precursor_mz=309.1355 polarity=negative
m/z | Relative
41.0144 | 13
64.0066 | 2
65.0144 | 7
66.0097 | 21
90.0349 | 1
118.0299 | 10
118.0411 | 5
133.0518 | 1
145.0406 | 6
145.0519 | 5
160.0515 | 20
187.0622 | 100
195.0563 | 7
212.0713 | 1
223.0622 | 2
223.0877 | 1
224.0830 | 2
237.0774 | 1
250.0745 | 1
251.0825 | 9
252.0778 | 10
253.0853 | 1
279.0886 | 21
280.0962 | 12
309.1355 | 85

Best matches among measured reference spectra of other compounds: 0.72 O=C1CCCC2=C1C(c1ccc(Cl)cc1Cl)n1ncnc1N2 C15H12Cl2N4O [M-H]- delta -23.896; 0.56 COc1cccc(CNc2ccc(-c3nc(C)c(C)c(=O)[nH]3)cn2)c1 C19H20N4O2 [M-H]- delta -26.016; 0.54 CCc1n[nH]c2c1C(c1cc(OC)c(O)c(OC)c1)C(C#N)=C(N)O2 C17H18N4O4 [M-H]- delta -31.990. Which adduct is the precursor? [M-H]-. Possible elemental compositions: C17H18N4O2 (-0.6 ppm), C14H22ClF3N2 (+1.3 ppm), C14H19FN4O3 (-4.3 ppm), C14H24F2O3S (+4.4 ppm); 18 CHNOPSFCl formulas within 5 ppm. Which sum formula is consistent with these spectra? C17H18N4O2. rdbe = 11. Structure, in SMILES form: CCOc1ccc(C2C3=C(CCCC3=O)Nc3ncnn32)cc1. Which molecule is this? 9-(4-ethoxyphenyl)-5,6,7,9-tetrahydro[1,2,4]triazolo[5,1-b]quinazolin-8(4H)-one. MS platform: Orbitrap ID-X, MSn scans merged into one pseudo-MS2. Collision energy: NCE 20/40/45/60 merged.
